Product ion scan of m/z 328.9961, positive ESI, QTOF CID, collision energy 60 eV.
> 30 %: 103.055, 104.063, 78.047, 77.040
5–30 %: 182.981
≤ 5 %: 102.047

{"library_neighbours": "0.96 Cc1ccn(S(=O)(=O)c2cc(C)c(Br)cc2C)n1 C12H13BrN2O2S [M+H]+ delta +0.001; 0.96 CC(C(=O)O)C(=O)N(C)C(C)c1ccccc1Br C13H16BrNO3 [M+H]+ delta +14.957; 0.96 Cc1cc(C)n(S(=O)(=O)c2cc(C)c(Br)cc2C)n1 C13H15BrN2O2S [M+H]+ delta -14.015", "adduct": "[M+H]+", "neutral_mass": "327.9881", "formula": "C12H13BrN2O2S", "smiles": "Cc1ccn(S(=O)(=O)c2cc(Br)c(C)cc2C)n1", "name": "1-(5-bromo-2,4-dimethylbenzenesulfonyl)-3-methyl-1H-pyrazole"}
